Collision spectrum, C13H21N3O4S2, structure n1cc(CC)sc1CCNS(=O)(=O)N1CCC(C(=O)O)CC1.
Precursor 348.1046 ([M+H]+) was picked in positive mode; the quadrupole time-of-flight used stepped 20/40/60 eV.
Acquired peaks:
strong (>30%): 127.046 [C6H9NS+] 219.026 [C7H11N2O2S2+]
medium (5-30%): 112.022 [C5H6NS+] 112.076 [C6H10NO+] 126.038 [C6H8NS+] 130.087 [C6H12NO2+] 140.054 [C7H10NS+] 155.065 [C7H11N2S+] 221.022
weak (<5%): 84.081 [C5H10N+] 87.027 99.027 125.030 [C6H7NS+] 348.105 [C13H22N3O4S2+]
Ion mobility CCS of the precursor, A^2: 179.5
